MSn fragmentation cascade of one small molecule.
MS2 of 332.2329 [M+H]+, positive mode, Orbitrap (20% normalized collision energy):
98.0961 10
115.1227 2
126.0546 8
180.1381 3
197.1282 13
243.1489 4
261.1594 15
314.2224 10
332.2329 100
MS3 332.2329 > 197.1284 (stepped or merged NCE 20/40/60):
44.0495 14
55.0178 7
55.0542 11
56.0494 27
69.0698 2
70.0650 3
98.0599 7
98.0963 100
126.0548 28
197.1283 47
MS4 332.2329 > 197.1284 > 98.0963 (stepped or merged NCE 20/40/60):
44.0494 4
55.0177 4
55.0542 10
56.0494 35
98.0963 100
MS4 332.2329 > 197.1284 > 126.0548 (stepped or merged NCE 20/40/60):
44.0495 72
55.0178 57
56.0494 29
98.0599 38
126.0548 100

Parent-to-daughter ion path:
C19H30N3O2+ -(C9H13N)-> C10H17N2O2+ -(C4H5NO2)-> C6H12N+
C19H30N3O2+ -(C9H13N)-> C10H17N2O2+ -(C4H9N)-> C6H8NO2+
formula: C19H29N3O2
smiles: CC(C)c1ccc(NC(=O)CCC(=O)NCCN2CCCC2)cc1
name: N~1~-(4-isopropylphenyl)-N~4~-[2-(1-pyrrolidinyl)ethyl]succinamide
